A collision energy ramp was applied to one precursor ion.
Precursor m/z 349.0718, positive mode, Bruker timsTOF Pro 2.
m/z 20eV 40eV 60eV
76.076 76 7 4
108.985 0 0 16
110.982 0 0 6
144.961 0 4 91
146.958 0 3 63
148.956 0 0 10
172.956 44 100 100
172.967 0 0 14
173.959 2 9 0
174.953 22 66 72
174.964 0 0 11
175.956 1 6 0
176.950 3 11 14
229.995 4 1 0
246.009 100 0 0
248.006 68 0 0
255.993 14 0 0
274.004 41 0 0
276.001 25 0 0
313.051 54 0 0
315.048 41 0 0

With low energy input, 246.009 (C10H10Cl2NO2+) is the prominent product ion; with high energy input, 172.956 (C7H3Cl2O+) is.
{"adduct": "[M+H]+", "fragments": "313.051 C14H15Cl2N2O2+, 274.004 C11H10Cl2NO3+, 255.993 C11H8Cl2NO2+, 246.009 C10H10Cl2NO2+, 172.956 C7H3Cl2O+, 144.961 C6H3Cl2+, 108.985 C6H2Cl+, 76.076 C3H10NO+", "formula": "C14H18Cl2N2O4", "smiles": "CC(CO)NC(=O)C(NC(=O)c1cc(Cl)ccc1Cl)C(C)O"}
